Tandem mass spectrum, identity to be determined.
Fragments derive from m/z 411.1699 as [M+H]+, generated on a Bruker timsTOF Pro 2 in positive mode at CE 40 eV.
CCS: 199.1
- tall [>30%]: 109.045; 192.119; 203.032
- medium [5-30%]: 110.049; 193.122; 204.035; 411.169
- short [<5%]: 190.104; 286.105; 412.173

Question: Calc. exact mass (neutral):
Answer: 410.1617
Question: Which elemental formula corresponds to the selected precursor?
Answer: C21H23F4N2O2+
Question: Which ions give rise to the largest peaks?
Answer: 286.105 C14H15F3NO2+; 203.032 C9H6F3O2+; 109.045 C7H6F+
Question: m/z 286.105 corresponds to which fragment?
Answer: C14H15F3NO2+
Question: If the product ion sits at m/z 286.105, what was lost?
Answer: C7H8FN
Question: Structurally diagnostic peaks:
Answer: 109.045 = fluorobenzyl
Question: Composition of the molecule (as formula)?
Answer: C21H22F4N2O2
Question: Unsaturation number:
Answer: 10
Question: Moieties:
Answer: amide; tertiary amine; benzene ring; piperidine; trifluoromethyl; aryl fluoride
Question: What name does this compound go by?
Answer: N-{1-[(2-fluorophenyl)methyl]piperidin-4-yl}-4-(2,2,2-trifluoroethoxy)benzamide
Question: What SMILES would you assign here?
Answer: O=C(NC1CCN(Cc2ccccc2F)CC1)c1ccc(OCC(F)(F)F)cc1
